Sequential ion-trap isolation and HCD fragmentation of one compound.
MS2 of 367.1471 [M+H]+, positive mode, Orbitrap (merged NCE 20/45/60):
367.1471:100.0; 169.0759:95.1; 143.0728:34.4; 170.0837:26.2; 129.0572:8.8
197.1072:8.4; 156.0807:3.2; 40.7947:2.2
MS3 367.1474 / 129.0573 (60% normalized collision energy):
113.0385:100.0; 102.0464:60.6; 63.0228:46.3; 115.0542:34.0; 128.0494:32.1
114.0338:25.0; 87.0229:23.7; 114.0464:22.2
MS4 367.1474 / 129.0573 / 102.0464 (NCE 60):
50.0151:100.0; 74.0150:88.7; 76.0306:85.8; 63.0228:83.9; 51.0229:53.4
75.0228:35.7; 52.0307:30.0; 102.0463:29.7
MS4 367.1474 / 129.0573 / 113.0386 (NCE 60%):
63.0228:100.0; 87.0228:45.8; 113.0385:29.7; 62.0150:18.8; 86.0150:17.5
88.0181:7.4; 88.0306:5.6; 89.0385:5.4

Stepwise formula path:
C21H23N2O2S+, minus C12H16NO2S gives C9H7N+, minus CHN gives C8H6+
C21H23N2O2S+, minus C12H16NO2S gives C9H7N+, minus H2N gives C9H5+
Based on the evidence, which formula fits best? C21H22N2O2S. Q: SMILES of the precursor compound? c1cccc2c(N3CCCC3)c(S(=O)(=O)c3ccc(C)c(C)c3)cnc12. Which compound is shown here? 3-(3,4-dimethylbenzenesulfonyl)-4-(pyrrolidin-1-yl)quinoline.
